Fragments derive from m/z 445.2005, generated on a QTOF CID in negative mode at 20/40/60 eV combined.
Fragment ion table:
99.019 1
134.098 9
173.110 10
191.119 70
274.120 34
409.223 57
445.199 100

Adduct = [M+Cl]-
Formula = C23H30N4O3
Fragments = 409.223 C23H29N4O3-, 274.120 C14H16N3O3-, 191.119 C11H15N2O-, 134.098 C9H12N-
Rdbe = 11
Groups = amide, urea, benzene ring, pyridine
Name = 2-[({[2-(cyclopentyloxy)pyridin-3-yl]methyl}carbamoyl)amino]-N-(2,4,6-trimethylphenyl)acetamide
Smiles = Cc1cc(C)c(NC(=O)CNC(=O)NCc2cccnc2OC2CCCC2)c(C)c1
